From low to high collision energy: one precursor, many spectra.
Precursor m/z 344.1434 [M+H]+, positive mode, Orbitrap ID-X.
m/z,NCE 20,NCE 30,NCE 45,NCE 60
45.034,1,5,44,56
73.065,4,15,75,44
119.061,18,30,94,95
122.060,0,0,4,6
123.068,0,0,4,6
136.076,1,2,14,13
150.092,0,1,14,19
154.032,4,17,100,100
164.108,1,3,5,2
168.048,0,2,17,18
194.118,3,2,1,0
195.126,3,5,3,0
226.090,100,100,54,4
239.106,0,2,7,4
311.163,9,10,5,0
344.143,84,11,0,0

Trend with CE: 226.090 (C11H16NO2S+) dominant early, 154.032 (C7H8NOS+) dominant late.
Which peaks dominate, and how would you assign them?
226.090 C11H16NO2S+, 168.048 C8H10NOS+, 154.032 C7H8NOS+, 150.092 C9H12NO+, 136.076 C8H10NO+, 119.061 C7H7N2+, 73.065 C4H9O+, 45.034 C2H5O+
What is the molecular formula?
C18H21N3O2S
Compound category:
Organoheterocyclic compounds / Benzimidazoles
SMILES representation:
COCCCOc1ccnc(CSc2nc3ccccc3[nH]2)c1C
